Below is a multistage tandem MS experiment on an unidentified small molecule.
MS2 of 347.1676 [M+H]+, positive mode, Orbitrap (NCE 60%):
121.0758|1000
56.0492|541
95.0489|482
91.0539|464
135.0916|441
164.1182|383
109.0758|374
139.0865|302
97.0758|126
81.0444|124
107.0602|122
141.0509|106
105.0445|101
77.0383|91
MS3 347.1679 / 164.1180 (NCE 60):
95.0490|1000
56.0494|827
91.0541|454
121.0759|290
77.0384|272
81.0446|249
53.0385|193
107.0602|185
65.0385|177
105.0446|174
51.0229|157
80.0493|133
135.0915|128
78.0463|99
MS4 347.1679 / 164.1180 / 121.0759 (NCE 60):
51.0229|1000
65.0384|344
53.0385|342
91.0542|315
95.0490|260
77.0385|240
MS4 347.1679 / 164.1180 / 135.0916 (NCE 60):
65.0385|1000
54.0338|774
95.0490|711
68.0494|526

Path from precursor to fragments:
C18H21F2N4O+, minus C9H7F2NO gives C9H14N3+, minus C2H5N gives C7H9N2+
C18H21F2N4O+, minus C9H7F2NO gives C9H14N3+, minus CH3N gives C8H11N2+
Formula	C18H20F2N4O
Smiles	O=C(NC(c1ccccc1)C(F)F)N1CCn2nc(C3CC3)cc2C1
